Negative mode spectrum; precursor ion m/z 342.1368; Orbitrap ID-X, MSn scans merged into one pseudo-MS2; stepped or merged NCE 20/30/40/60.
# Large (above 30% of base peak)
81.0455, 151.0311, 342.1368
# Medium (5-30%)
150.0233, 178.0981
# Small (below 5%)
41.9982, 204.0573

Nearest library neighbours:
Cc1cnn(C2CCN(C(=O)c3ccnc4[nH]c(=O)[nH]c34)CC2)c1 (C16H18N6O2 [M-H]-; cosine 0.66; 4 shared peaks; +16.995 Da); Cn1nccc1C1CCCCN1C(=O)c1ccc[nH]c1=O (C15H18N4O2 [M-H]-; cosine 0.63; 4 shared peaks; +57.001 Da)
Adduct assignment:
[M-H]-
Anyone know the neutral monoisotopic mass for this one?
343.1445
Which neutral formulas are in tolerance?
C17H26FNOS2 (+0.3 ppm), C9H19F6N5O2 (-0.6 ppm), C17H18FN5O2 (-1.1 ppm), C12H19ClFN9 (+1.4 ppm), C11H24Cl2FN7 (-3.9 ppm); 26 CHNOPSFCl formulas within 5 ppm
Chemical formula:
C17H18FN5O2
Annotate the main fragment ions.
178.0981 C9H12N3O-, 151.0311 C7H4FN2O-, 150.0233 C7H3FN2O-, 81.0455 C4H5N2-
Which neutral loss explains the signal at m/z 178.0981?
C8H5FN2O
Please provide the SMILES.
Cn1cc(C(=O)NC2CCN(c3nc4c(F)cccc4o3)CC2)cn1
